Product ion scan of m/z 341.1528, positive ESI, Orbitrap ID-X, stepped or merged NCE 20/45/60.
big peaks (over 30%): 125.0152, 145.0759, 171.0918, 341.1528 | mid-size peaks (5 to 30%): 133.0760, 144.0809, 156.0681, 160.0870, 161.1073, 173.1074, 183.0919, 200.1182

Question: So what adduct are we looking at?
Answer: [M+H]+
Question: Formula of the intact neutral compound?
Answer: C19H21ClN4
Question: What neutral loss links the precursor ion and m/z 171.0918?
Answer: C8H11ClN2
Question: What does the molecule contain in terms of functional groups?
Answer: secondary amine, aniline nitrogen, benzene ring, piperidine, aryl chloride
Question: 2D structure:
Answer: Clc1cccc(CN=C2Nc3ccccc3NC23CCNCC3)c1
Question: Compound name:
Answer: Liproxstatin-1
